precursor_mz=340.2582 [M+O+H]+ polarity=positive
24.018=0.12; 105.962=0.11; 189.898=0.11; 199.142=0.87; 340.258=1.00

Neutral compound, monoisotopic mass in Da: 323.2573. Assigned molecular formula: C18H33N3O2. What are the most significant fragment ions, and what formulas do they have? 199.142 C10H19N2O2+. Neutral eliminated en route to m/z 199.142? C8H15NO. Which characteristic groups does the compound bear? amide; tertiary amine; piperidine. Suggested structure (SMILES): CC1CC(C)CN(C(=O)CN2CCCC(NC(=O)C(C)C)C2)C1. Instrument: Bruker timsTOF Pro 2. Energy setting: 20/40/60 eV combined. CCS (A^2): 191.3.
